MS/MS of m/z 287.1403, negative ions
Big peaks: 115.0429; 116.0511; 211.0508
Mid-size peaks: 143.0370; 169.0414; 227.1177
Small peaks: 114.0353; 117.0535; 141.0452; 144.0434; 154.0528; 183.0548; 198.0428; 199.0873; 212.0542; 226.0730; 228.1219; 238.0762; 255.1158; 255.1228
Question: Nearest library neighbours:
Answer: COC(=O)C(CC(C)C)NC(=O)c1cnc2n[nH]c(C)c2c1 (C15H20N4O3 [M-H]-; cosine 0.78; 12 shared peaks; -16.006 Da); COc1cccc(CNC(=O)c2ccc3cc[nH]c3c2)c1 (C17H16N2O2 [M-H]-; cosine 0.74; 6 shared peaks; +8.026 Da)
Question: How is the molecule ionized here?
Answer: [M-H]-
Question: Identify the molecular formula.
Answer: C16H20N2O3
Question: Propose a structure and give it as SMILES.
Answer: CCC(C)C(NC(=O)c1ccc2[nH]ccc2c1)C(=O)OC
Question: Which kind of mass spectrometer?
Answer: Bruker timsTOF Pro 2
Question: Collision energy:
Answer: 40 eV
Question: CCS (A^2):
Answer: 177.1
